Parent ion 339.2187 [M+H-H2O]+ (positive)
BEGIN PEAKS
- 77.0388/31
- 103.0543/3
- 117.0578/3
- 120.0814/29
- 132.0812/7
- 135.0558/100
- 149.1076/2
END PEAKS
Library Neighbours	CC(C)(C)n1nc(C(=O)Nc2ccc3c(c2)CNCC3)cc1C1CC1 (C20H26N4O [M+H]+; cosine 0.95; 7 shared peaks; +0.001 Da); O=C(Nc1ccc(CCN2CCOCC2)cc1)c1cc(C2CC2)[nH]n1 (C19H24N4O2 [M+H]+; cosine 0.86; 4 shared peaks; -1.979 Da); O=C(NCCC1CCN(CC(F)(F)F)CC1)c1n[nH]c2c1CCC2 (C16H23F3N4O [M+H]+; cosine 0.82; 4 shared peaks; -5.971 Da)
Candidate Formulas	C14H34Cl2N6 (-0.6 ppm), C20H28N4O2 (+2.1 ppm), C12H32N6O4S (+4.0 ppm), C14H30F2N4O4 (-4.3 ppm), C13H25FN10O (+6.5 ppm); 35 CHNOPSFCl formulas within 10 ppm
Formula	C20H28N4O2
Smiles	N(C)(C(=O)NCc1ccc(OC(C)(C)C)nc1)C(CC)c1ccncc1
Instrument	Bruker timsTOF Pro 2
Collision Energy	60 eV
Ccs	204.8
